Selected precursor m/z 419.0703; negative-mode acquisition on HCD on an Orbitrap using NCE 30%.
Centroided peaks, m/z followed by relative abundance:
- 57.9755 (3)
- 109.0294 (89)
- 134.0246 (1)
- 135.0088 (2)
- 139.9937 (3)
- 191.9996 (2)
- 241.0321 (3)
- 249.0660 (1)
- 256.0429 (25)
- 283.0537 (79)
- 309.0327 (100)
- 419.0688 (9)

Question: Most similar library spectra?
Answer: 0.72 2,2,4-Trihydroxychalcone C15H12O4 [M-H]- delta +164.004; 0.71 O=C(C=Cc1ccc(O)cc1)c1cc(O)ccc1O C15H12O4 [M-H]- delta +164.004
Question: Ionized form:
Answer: [M-H]-
Question: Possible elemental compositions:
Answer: C11H20F3N6O2PS2 (-0.7 ppm), C22H16N2O5S (-1.0 ppm), C13H24O11S2 (+3.7 ppm); 148 CHNOPSFCl formulas within 5 ppm
Question: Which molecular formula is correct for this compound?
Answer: C22H16N2O5S
Question: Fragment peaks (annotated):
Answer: 309.0327 C16H9N2O3S-, 283.0537 C15H11N2O2S-, 109.0294 C6H5O2-
Question: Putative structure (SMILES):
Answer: O=C(Nc1nc(-c2ccc(O)c(O)c2)c(-c2ccccc2)s1)c1ccc(O)c(O)c1
Question: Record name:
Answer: COH29
